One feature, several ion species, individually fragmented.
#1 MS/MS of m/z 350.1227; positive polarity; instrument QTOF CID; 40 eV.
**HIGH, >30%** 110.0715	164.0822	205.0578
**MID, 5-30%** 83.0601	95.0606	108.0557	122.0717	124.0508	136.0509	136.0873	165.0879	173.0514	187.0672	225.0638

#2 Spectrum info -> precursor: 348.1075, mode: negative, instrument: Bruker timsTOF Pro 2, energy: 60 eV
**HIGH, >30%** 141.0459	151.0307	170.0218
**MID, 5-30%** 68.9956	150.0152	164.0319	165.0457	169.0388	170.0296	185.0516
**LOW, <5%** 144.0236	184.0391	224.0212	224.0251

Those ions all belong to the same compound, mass 349.1154 from 350.1227 as [M+H]+, 349.1148 from 348.1075 as [M-H]-.
formula	C16H14F3N5O
fragments	from the [M+H]+ precursor, 173.0514 C10H6FN2+, 164.0822 C8H10N3O+, 136.0509 C6H6N3O+, 110.0715 C5H8N3+, 108.0557 C5H6N3+
smiles	Cn1cc(N2CCC(Nc3ccc(C(F)(F)F)c(C#N)c3)C2=O)cn1
name	5-{[1-(1-methyl-1H-pyrazol-4-yl)-2-oxopyrrolidin-3-yl]amino}-2-(trifluoromethyl)benzonitrile
